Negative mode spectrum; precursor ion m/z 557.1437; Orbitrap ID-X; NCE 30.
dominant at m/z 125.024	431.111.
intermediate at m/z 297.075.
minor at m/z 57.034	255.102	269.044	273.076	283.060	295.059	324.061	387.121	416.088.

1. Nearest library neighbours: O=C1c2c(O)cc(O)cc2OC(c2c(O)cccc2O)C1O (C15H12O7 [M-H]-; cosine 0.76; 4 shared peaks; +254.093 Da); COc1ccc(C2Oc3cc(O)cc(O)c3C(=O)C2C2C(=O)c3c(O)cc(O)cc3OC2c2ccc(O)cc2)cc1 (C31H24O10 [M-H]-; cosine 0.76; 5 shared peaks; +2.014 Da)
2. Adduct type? [M-H]-
3. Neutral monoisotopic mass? 558.1526
4. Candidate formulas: C17H26ClF3N10O4S (+1.8 ppm), C25H30ClF2N2O6P (+2.1 ppm), C31H26O10 (-2.9 ppm), C30H27ClN4O3S (+3.1 ppm), C31H17F3N8 (-3.3 ppm); 354 CHNOPSFCl formulas within 5 ppm
5. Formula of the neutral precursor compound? C31H26O10
6. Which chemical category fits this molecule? Pyranoisoflavonoids
7. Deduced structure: COc1ccc(C2Oc3cc(O)cc(O)c3C(=O)C2c2c(O)cc3c(c2O)CC(O)C(c2ccc(O)cc2)O3)cc1
